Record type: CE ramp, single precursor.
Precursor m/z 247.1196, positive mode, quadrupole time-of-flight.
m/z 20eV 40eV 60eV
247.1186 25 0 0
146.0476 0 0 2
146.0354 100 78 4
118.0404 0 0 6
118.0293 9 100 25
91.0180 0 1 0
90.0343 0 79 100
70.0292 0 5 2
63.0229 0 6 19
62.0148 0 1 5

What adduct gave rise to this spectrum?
[M+H]+
Note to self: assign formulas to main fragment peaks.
146.0354 C7H4N3O+
Chemical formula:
C12H14N4O2
Enter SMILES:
CC1COCCN1C(=O)c1ccc2[nH]nnc2c1
Can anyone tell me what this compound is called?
5-(3-methylmorpholine-4-carbonyl)-1H-1,2,3-benzotriazole
